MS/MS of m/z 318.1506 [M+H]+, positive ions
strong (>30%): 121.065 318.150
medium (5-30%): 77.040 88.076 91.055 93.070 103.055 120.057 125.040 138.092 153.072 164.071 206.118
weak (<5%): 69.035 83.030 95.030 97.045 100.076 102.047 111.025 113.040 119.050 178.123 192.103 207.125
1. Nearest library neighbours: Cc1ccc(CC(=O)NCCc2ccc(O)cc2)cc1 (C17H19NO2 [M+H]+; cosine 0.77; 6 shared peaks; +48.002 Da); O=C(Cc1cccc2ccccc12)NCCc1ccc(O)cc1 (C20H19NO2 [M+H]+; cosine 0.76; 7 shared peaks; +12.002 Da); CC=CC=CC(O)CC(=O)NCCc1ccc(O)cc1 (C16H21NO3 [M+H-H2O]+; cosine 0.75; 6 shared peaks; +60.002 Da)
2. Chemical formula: C18H20FNO3
3. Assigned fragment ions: 164.071 C9H10NO2+, 153.072 C9H10FO+, 121.065 C8H9O+
4. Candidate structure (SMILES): O=C(NCCc1ccccc1O)C(CC)Oc1ccccc1F
5. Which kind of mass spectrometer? Bruker timsTOF Pro 2
6. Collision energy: stepped 20/40/60 eV
7. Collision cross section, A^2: 172.1
